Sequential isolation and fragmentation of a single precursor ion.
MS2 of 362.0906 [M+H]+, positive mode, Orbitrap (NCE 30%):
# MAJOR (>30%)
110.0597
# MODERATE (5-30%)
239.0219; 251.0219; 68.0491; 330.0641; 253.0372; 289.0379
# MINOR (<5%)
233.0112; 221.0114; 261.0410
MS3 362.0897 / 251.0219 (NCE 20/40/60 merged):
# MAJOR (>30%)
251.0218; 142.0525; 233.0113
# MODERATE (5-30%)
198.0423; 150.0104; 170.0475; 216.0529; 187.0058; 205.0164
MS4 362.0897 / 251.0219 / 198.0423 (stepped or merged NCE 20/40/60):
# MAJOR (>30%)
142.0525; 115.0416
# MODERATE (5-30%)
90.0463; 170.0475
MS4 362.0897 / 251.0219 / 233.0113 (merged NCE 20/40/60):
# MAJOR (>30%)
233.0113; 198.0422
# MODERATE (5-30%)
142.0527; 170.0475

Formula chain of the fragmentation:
C17H17ClN3O4+, minus C6H9NO gives C11H8ClN2O3+, minus ClH2O gives C11H6N2O2+
C17H17ClN3O4+, minus C6H9NO gives C11H8ClN2O3+, minus H2O gives C11H6ClN2O2+
1. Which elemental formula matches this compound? C17H16ClN3O4
2. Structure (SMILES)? COC(=O)c1c(NCc2c(C)noc2C)c2cccc(Cl)c2[nH]c1=O
